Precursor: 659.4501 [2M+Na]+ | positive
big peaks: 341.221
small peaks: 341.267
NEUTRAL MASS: 318.2307
FORMULA: C19H30N2O2
PRECURSOR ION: C38H60N4NaO4+
INSTRUMENT: Bruker timsTOF Pro 2
COLLISION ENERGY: 40 eV
CCS: 257.9
